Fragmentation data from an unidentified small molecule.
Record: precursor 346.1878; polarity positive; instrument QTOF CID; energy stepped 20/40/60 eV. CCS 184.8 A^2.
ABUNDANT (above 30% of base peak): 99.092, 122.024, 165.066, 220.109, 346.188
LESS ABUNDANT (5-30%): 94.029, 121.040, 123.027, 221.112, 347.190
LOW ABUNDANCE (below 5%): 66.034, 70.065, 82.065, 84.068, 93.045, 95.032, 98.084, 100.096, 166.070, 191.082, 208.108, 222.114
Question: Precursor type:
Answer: [M+H]+
Question: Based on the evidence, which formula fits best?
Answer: C17H23N5O3
Question: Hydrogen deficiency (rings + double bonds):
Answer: 9
Question: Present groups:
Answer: amide, phenol, tertiary amine, pyridine, piperazine
Question: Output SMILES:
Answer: CC(C)(C)c1nc(CN2CCN(C(=O)c3cccnc3O)CC2)no1
